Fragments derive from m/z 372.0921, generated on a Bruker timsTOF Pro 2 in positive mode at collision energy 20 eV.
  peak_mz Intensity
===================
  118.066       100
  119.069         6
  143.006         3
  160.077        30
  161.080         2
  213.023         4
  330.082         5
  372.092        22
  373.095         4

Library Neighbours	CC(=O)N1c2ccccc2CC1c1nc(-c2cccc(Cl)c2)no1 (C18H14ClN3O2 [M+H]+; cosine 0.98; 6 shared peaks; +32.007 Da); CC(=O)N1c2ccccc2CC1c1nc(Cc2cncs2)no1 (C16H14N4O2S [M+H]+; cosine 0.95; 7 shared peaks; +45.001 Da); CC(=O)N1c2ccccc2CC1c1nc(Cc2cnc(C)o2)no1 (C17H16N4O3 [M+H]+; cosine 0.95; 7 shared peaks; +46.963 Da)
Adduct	[M+H]+
Formula	C19H15ClFN3O2
Fragments	330.082 C17H14ClFN3O+, 213.023 C9H7ClFN2O+, 143.006 C7H5ClF+, 118.066 C8H8N+
Smiles	CC(=O)N1c2ccccc2CC1c1nc(Cc2ccc(F)cc2Cl)no1
